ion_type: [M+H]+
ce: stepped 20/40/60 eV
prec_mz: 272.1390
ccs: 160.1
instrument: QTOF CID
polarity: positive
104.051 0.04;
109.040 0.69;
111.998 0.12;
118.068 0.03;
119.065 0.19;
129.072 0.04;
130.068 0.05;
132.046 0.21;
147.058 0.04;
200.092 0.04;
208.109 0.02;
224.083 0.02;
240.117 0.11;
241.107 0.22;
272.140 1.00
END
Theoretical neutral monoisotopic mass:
271.1321
Identify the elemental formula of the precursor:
C15H18N3O2+
Identify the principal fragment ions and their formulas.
240.117 C14H14N3O+, 147.058 C8H7N2O+, 132.046 C8H6NO+, 130.068 C9H8N+, 129.072 C10H9+, 109.040 C5H5N2O+, 104.051 C7H6N+
Q: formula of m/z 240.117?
C14H14N3O+
Neutral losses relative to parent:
CH4O (methanol) to 240.117
Formula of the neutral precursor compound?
C15H17N3O2
Note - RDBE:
9
Substructures:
amide; methoxy; benzene ring; pyrazole
Connectivity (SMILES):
N1(C(=O)c2ccnn2C)CC(OC)Cc2ccccc21
